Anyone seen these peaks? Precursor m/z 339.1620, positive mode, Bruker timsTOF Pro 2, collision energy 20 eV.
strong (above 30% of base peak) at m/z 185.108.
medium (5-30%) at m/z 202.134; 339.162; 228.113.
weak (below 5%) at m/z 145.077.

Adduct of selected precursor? [M+H]+
Formula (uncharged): C19H19FN4O
Which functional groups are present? urea; benzene ring; imidazole; aryl fluoride
Which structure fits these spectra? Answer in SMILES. CCC(NC(=O)Nc1ccc(F)cc1)c1nc(-c2ccccc2)c[nH]1
What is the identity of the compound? 1-(4-fluorophenyl)-3-[1-(4-phenyl-1H-imidazol-2-yl)propyl]urea
